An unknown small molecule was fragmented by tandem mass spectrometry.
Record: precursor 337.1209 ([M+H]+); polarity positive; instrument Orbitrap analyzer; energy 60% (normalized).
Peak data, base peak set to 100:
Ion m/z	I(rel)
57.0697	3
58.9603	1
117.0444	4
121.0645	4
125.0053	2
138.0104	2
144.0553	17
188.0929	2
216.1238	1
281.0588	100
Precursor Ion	C19H18ClN4+
Fragments	281.0588 C15H10ClN4+
Neutral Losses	C4H8 (butene) to 281.0588
Diagnostic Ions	57.0697 = butyl cation
Formula	C19H17ClN4
Rdbe	13
Smiles	CC(C)Cn1c(-c2cccc(Cl)c2)nc2nc3ccccc3nc21
